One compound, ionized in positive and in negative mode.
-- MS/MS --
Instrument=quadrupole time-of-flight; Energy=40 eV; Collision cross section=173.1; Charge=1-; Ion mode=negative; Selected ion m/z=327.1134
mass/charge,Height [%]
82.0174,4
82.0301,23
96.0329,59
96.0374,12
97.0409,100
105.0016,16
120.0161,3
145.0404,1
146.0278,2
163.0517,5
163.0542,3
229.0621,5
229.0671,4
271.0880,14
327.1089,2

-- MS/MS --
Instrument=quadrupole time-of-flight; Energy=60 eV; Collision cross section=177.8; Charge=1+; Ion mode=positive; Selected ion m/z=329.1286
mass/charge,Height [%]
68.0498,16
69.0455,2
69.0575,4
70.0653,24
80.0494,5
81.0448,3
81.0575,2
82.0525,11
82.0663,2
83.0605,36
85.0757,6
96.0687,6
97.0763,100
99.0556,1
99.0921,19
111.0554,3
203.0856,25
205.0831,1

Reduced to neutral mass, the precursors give 328.1207 from 327.1134 as [M-H]-, 328.1213 from 329.1286 as [M+H]+.
{"formula": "C13H20N4O4S", "fragments": "from the [M+H]+ precursor, 203.0856 C8H15N2O2S+, 99.0921 C5H11N2+, 97.0763 C5H9N2+, 83.0605 C4H7N2+, 70.0653 C4H8N+", "smiles": "Cc1cc(NC(=O)CN2CCN(S(=O)(=O)C3CC3)CC2)no1", "name": "2-[4-(cyclopropanesulfonyl)piperazin-1-yl]-N-(5-methyl-1,2-oxazol-3-yl)acetamide"}
